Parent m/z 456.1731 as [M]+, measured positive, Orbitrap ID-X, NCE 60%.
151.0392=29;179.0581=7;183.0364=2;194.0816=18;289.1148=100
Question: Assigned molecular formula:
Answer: C28H27NO3P+
Question: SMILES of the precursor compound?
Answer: COc1cc(C(=O)NCC[P+](c2ccccc2)(c2ccccc2)c2ccccc2)ccc1O
